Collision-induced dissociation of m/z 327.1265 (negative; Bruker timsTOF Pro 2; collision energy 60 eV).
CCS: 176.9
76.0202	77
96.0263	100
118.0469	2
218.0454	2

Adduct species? [M-H]-. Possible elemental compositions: C17H17FN4O2 (+0.7 ppm), C9H24N6O3S2 (-4.1 ppm), C14H23F3O3S (+5.4 ppm), C10H22F2N6S2 (+6.8 ppm); 50 CHNOPSFCl formulas within 10 ppm. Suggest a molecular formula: C17H17FN4O2. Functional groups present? amide, lactam, pyridine, aryl fluoride. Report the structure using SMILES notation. CN1C(=O)CC(CNC(=O)c2ccncc2F)C1c1ccncc1.
